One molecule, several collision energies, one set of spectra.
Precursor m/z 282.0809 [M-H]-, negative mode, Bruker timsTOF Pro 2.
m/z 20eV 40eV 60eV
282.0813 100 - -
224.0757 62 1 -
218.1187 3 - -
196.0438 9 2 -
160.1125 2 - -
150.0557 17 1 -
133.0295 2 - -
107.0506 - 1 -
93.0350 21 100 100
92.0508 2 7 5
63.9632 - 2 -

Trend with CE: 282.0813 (C13H16NO4S-) dominant early, 93.0350 (C6H5O-) dominant late.
- Exercise: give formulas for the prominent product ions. 224.0757 C11H14NO2S-; 150.0557 C8H8NO2-; 93.0350 C6H5O-
- Neutral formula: C13H17NO4S
- Putative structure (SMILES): O=C(COc1ccccc1)NC1CCS(=O)(=O)CC1
- Known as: N-(1,1-dioxo-1lambda6-thian-4-yl)-2-phenoxyacetamide
